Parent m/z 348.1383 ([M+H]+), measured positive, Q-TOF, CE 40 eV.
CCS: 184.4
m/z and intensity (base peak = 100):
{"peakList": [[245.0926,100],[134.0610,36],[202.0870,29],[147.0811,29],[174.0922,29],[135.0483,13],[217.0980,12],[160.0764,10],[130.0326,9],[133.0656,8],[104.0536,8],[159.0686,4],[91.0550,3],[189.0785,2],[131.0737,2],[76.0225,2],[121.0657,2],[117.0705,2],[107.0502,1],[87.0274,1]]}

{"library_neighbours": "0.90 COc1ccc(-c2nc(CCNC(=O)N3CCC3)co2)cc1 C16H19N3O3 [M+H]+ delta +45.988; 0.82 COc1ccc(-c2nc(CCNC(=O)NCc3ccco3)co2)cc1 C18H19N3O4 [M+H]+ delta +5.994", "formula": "C17H21N3O3S", "fragments": "245.0926 C13H13N2O3+; 217.0980 C12H13N2O2+; 202.0870 C12H12NO2+; 174.0922 C11H12NO+; 134.0610 C8H8NO+", "rdbe": "9", "smiles": "COc1ccc(-c2nc(CCNC(=O)N3CCSCC3)co2)cc1"}
